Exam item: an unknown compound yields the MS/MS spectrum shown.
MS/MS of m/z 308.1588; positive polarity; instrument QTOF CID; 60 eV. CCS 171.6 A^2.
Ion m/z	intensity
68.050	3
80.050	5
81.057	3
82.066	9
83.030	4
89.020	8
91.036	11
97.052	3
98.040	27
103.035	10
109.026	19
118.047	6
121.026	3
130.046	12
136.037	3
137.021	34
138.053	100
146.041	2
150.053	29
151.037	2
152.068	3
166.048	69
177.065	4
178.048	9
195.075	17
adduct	[M+H]+
formula	C13H20F3N3O2
smiles	NC(=O)C1CN(CC(=O)NCC2CCC2)CC1C(F)(F)F
name	(3S,4S)-1-{[(cyclobutylmethyl)carbamoyl]methyl}-4-(trifluoromethyl)pyrrolidine-3-carboxamide
